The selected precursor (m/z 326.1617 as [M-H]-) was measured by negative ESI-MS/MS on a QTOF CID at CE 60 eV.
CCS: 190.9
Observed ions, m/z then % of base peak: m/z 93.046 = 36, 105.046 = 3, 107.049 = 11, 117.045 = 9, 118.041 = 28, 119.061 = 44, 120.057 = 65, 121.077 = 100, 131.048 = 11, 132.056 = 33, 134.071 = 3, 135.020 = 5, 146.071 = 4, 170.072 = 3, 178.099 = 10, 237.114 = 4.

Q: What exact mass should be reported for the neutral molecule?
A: 327.1695
Q: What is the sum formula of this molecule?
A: C17H21N5O2
Q: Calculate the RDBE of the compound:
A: 10
Q: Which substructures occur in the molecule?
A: amide; aniline nitrogen; pyridine; morpholine; pyrazole
Q: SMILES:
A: c1(NC(=O)c2[nH]nc3c2CCCC3)ccc(N2CCOCC2)cn1
Q: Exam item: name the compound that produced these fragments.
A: N-[5-(morpholin-4-yl)pyridin-2-yl]-4,5,6,7-tetrahydro-2H-indazole-3-carboxamide
